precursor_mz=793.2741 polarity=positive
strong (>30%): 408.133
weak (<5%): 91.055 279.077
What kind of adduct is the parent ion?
[2M+Na]+
Composition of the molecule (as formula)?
C23H19N3O3
Proposed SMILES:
N#Cc1ccccc1NC(=O)COc1cccc(C(=O)NCc2ccccc2)c1
Which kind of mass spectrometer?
Bruker timsTOF Pro 2
Energy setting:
60 eV
CCS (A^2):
280.8
